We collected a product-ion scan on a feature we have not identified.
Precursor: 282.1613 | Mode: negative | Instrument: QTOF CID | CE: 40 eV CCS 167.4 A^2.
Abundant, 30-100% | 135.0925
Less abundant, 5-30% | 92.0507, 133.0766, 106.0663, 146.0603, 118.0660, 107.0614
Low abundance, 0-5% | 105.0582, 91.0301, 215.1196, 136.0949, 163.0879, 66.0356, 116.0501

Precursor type [M-H]-; M(neutral) = 282.1613 + 1.0073 = 283.1686 Da.
Neutral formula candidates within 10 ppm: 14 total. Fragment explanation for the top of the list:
C17H21N3O +0.4 ppm, 99%
C7H19F2N9O +1.8 ppm, 75%
C14H22FN3O2 -3.6 ppm, 99%
C10H18FN9 +5.9 ppm, 96%
Parsimony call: C17H21N3O (+0.4 ppm, RDBE 9) beats C14H22FN3O2, which covers the fragments equally but needs more heteroatom kinds.
Peak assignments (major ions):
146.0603 C9H8NO-, loss of C8H12N2
135.0925 C8H11N2-, loss of C9H9NO
133.0766 C8H9N2-, loss of C9H11NO
106.0663 C7H8N-, loss of C10H12N2O
92.0507 C6H6N-, loss of C11H14N2O
Hence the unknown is O=C(CCN1CCCC1c1ccc[nH]1)Nc1ccccc1, corresponding to C17H21N3O.
